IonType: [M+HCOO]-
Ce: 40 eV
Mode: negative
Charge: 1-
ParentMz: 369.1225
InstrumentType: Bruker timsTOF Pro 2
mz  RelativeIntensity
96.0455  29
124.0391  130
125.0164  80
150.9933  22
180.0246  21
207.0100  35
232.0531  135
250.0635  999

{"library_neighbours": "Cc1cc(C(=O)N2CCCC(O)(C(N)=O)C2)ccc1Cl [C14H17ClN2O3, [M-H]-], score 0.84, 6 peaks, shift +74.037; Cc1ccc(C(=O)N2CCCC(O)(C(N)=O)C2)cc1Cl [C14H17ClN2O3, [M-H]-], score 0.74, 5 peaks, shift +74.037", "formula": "C16H21ClN2O3", "fragments": "250.0635 C13H13ClNO2-; 232.0531 C13H11ClNO-; 125.0164 C7H6Cl-; 124.0391 C6H6NO2-", "smiles": "CNC(=O)CC1(O)CCCN(C(=O)c2ccc(Cl)cc2C)C1", "name": "2-[1-(4-chloro-2-methylbenzoyl)-3-hydroxypiperidin-3-yl]-N-methylacetamide"}
